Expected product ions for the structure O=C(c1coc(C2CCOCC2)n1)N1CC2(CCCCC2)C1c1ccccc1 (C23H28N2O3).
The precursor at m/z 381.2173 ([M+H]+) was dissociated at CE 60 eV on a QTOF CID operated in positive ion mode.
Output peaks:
LESS ABUNDANT [5-30%] at m/z 122.061 [C7H8NO+]	106.066 [C7H8N+]	117.071 [C9H9+]	134.061 [C8H8NO+].
ABUNDANT [30-100%] at m/z 180.066 [C9H10NO3+]	150.056 [C8H8NO2+]	152.071 [C8H10NO2+]	94.066 [C6H8N+].
